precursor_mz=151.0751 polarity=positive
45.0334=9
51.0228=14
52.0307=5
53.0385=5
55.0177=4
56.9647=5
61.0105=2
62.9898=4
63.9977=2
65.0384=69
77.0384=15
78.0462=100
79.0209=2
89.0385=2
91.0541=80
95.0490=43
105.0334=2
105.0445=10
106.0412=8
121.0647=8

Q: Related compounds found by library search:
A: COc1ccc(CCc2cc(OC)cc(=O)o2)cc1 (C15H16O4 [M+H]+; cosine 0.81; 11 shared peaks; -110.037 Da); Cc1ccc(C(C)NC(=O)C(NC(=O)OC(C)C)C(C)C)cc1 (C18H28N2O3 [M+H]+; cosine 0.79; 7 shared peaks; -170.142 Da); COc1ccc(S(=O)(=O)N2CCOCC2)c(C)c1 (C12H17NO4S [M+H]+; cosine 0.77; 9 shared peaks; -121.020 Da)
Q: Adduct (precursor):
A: [M+H-H2O]+
Q: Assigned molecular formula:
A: C9H12O3
Q: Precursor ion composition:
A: C9H11O2+
Q: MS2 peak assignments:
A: 121.0647 C8H9O+, 106.0412 C7H6O+, 95.0490 C6H7O+, 91.0541 C7H7+, 78.0462 C6H6+, 77.0384 C6H5+
Q: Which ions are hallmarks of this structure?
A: 121.0647 = methoxybenzyl, 91.0541 = benzyl/tropylium, 77.0384 = phenyl
Q: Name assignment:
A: 2,4-Dimethoxybenzyl alcohol
Q: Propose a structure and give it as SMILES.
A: c1c(OC)ccc(CO)c1OC
Q: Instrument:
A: Orbitrap ID-X
Q: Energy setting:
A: NCE 60%
